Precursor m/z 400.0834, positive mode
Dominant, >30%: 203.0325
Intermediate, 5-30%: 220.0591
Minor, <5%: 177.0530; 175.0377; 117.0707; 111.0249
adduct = [M+H]+
formula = C18H16F3NO4S
rdbe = 10
smiles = O=C(NC1CS(=O)(=O)Cc2ccccc21)c1ccc(OCC(F)(F)F)cc1
name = N-(2,2-dioxo-3,4-dihydro-1H-2lambda6-benzothiopyran-4-yl)-4-(2,2,2-trifluoroethoxy)benzamide
instrument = Bruker timsTOF Pro 2
collision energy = 40 eV
ccs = 191.9
